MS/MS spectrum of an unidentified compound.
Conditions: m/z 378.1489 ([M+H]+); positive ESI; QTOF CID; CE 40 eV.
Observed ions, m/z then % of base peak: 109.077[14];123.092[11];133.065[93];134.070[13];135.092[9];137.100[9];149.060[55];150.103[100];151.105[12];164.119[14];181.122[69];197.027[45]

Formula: C18H23N3O4S
Smiles: CCn1cc(C2CN(S(=O)(=O)c3ccc4c(c3)CC(C)O4)CCO2)cn1
